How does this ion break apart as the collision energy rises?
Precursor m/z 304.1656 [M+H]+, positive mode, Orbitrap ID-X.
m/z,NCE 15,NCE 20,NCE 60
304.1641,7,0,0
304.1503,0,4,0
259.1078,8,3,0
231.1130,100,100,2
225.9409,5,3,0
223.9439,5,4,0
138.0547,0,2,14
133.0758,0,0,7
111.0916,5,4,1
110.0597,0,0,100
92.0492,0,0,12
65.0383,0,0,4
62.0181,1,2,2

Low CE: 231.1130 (C13H15N2O2+) most intense. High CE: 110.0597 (C6H8NO+) most intense.
1. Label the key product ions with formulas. 231.1130 C13H15N2O2+, 138.0547 C7H8NO2+, 110.0597 C6H8NO+, 92.0492 C6H6N+
2. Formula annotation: C16H21N3O3
3. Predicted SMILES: Cc1cccc(C(=O)N2C(C(=O)N(C)C)CC3OCCC32)n1
